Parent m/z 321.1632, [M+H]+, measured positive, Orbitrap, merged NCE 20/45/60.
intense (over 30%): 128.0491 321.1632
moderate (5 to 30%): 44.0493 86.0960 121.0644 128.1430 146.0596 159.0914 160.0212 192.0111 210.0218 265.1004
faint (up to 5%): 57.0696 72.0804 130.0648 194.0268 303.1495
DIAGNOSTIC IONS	57.0696 = butyl cation
FORMULA	C17H24N2O2S
RDBE	7
GROUPS	sulfonamide, benzene ring, pyridine
SMILES	CCCCN(CCCC)S(=O)(=O)c1cccc2cccnc12
